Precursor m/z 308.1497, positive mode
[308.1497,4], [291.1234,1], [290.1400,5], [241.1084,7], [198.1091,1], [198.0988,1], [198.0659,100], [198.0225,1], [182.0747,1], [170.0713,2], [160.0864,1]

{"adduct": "[M+H]+", "formula": "C17H17N5O", "smiles": "O=C(NCCn1cccc1)c1cccc(Nc2ncccn2)c1", "instrument": "Orbitrap ID-X", "collision_energy": "NCE 20"}
